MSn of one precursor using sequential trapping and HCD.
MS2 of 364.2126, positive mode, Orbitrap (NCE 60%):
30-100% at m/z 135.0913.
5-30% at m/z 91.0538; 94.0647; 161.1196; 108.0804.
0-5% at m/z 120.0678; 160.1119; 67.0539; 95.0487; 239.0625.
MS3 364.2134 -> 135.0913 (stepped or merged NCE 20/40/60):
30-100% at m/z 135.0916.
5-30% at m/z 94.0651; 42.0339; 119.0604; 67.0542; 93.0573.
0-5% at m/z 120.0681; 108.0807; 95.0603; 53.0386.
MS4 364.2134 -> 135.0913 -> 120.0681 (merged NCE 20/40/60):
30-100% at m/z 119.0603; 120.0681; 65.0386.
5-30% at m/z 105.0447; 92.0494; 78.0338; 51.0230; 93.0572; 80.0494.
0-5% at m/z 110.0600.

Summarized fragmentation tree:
C21H26N5O+ -(C13H15N3O)-> C8H11N2+ -(CH3)-> C7H8N2+
ADDUCT	[M+H]+
FORMULA	C21H25N5O
SMILES	CCc1c(C(=O)NC2CCCc3nn(C)cc32)cnn1Cc1ccccc1
